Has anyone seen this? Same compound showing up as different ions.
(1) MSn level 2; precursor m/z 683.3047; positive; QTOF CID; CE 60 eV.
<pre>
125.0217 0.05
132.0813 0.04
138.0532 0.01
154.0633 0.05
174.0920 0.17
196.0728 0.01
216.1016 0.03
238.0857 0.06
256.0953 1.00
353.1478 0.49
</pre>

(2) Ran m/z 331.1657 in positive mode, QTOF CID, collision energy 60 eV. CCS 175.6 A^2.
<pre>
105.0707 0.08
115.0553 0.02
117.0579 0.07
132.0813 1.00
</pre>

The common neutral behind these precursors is 330.1577 from 683.3047 as [2M+Na]+, 330.1584 from 331.1657 as [M+H]+.
- Which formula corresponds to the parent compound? C18H22N2O4
- Fragment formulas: from the [M+H]+ precursor, 132.0813 C9H10N+; 117.0579 C8H7N+; 105.0707 C8H9+
- SMILES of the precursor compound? CC(=O)N1CCc2ccccc2C1CC(=O)N(CC(=O)O)C1CC1
